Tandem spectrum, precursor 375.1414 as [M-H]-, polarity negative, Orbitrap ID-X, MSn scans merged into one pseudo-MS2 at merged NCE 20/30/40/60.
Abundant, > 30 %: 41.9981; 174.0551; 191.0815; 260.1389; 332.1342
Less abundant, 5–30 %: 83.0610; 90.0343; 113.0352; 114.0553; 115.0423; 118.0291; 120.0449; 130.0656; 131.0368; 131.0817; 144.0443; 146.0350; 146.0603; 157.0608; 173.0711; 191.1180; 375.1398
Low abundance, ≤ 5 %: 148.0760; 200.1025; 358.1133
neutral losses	H3N (ammonia) to 358.1133; CHNO (isocyanic acid) to 332.1342
formula	C16H20N6O5
smiles	CC(C(=O)NC(CCCNC(N)=O)C(=O)O)n1nnc2ccccc2c1=O
